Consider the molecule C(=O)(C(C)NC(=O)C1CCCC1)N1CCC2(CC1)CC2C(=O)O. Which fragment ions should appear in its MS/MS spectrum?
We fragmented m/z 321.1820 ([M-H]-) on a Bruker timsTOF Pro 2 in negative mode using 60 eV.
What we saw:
87.0571|12 = C3H7N2O-, 107.0504|3 = C7H7O-, 110.0624|9 = C6H8NO-, 111.0824|50 = C7H11O-, 112.0763|100 = C6H10NO-, 138.0925|82 = C8H12NO-, 181.1337|46 = C10H17N2O-, 183.1167|8
Ion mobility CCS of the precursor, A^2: 185.8
